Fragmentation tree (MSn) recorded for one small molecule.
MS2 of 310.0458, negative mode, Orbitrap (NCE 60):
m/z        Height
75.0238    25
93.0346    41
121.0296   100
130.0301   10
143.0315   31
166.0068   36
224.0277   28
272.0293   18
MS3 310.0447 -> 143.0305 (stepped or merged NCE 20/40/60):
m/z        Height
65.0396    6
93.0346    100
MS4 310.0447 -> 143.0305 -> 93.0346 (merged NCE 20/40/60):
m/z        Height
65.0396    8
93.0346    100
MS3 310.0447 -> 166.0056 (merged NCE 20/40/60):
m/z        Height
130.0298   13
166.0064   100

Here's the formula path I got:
C15H11ClF2NO2- -(C7H6F2O)-> C8H5ClNO-
Q: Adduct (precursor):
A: [M-H]-
Q: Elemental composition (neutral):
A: C15H12ClF2NO2
Q: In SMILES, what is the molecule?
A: Cc1ccc(Cl)cc1NC(=O)c1ccc(OC(F)F)cc1
